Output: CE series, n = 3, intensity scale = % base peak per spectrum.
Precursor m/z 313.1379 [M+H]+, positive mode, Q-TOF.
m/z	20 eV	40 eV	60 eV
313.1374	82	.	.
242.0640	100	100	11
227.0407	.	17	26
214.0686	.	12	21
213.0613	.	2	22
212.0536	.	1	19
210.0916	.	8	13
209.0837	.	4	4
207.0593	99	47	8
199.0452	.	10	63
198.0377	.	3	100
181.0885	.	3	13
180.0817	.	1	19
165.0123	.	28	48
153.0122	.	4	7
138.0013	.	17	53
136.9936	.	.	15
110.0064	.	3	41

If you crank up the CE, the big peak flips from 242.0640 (C14H12NOS+) to 198.0377 (C12H8NS+).
{"fragments": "242.0640 C14H12NOS+; 227.0407 C13H9NOS+; 214.0686 C13H12NS+; 213.0613 C13H11NS+; 212.0536 C13H10NS+; 207.0593 C10H11N2OS+; 199.0452 C12H9NS+; 198.0377 C12H8NS+", "formula": "C18H20N2OS", "smiles": "Cc1ccc(C)c(Sc2ncccc2C(=O)N2CCCC2)c1"}
